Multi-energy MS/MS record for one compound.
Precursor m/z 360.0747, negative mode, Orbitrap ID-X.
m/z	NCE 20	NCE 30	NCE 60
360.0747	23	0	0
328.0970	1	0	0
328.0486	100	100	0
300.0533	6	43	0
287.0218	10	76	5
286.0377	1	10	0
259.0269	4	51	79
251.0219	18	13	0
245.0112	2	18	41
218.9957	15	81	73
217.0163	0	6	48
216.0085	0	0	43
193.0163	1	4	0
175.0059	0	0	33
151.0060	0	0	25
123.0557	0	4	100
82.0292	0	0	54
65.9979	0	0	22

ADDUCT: [M-H]-
FRAGMENTS: 328.0486 C16H11ClN3O3-; 300.0533 C15H11ClN3O2-; 251.0219 C11H8ClN2O3-; 245.0112 C12H6ClN2O2-; 218.9957 C10H4ClN2O2-; 82.0292 C4H4NO-
FORMULA: C17H16ClN3O4
SMILES: COC(=O)c1c(NCc2c(C)noc2C)c2cccc(Cl)c2[nH]c1=O
